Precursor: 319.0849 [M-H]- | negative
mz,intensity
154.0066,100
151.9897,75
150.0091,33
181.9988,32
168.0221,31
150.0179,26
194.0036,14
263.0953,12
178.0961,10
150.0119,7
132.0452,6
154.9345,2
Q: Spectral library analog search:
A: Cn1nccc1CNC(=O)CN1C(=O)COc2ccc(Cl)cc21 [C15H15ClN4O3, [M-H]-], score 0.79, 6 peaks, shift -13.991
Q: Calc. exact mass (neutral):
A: 320.0928
Q: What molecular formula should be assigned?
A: C16H17ClN2O3
Q: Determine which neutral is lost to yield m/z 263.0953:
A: C2O2
Q: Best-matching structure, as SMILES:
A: O=C(CN1C(=O)COc2ccc(Cl)cc21)NC1CC2CC2C1
Q: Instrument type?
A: Bruker timsTOF Pro 2
Q: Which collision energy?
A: 40 eV
Q: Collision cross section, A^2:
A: 170.9
